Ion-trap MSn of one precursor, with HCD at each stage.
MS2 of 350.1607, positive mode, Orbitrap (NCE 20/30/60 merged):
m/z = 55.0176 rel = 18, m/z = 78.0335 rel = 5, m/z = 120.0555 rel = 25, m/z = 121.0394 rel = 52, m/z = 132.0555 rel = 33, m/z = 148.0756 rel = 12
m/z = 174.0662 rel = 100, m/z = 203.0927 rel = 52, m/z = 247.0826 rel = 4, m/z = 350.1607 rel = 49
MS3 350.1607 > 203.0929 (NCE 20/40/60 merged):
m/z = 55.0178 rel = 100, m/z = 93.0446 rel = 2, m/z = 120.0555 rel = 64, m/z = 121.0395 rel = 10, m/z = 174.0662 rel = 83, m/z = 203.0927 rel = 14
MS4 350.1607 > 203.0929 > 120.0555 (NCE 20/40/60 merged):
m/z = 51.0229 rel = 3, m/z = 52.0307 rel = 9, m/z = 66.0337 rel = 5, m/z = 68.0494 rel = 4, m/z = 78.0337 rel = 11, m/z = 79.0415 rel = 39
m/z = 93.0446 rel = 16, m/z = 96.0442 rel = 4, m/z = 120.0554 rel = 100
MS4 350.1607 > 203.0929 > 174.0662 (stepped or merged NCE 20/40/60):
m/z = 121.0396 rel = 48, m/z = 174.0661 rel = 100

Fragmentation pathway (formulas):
C19H20N5O2+ -(C9H9NO)-> C10H11N4O+ -(C4H5NO)-> C6H6N3+
C19H20N5O2+ -(C9H9NO)-> C10H11N4O+ -(CH3N)-> C9H8N3O+
Adduct: [M+H]+
Formula: C19H19N5O2
Smiles: Cc1ccc(NC(=O)N2CC(c3nc(-c4cccnc4)no3)C2)cc1C
